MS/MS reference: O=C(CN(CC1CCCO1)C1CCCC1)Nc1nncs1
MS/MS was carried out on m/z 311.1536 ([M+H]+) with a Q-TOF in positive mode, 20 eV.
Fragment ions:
114.0916, 7; 182.1545, 100; 210.1493, 8; 243.0915, 6; 311.1544, 88
Collision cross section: 173.7
